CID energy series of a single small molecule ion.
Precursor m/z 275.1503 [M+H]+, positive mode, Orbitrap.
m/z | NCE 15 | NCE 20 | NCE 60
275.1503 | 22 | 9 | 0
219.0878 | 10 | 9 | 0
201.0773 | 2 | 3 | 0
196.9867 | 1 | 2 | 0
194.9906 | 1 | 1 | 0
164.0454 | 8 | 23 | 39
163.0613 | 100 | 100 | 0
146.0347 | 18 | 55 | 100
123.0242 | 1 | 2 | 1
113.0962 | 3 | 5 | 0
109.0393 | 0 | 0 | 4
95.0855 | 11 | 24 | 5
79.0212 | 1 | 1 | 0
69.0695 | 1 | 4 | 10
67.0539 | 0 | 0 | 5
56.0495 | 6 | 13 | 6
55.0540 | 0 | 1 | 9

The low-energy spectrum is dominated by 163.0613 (C7H7N4O+), the high-energy spectrum by 146.0347 (C7H4N3O+).
FRAGMENTS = 163.0613 C7H7N4O+; 146.0347 C7H4N3O+; 95.0855 C7H11+; 56.0495 C3H6N+
FORMULA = C14H18N4O2
SMILES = CC1(C)CC(NC(=O)c2cnn3cccnc23)CCO1
